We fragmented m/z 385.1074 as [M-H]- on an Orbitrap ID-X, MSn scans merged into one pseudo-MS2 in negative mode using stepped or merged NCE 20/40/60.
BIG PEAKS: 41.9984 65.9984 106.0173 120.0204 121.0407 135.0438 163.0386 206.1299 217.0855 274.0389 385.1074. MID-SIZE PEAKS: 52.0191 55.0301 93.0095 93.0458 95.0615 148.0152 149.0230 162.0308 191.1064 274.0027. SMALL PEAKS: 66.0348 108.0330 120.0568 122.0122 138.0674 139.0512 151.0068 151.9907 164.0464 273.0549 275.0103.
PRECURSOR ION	C19H18ClN4O3-
FRAGMENTS	274.0389 C13H9ClN3O2-, 273.0549 C13H10ClN4O-, 162.0308 C7H4N3O2-, 52.0191 C3H2N-, 41.9984 CNO-
FORMULA	C19H19ClN4O3
SMILES	Cn1cc(C(=O)NC2CCCC2)c2[nH]c(=O)n(-c3ccc(Cl)cc3)c(=O)c21
